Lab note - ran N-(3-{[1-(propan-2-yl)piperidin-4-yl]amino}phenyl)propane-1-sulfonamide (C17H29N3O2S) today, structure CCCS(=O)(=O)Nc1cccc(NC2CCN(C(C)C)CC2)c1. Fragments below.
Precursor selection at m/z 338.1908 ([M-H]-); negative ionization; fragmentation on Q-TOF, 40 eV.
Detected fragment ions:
106.054 (3, C6H6N2-), 212.063 (14), 231.174 (100), 232.180 (54, C14H22N3-), 338.190 (19, C17H28N3O2S-)
Ion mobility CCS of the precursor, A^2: 193.5
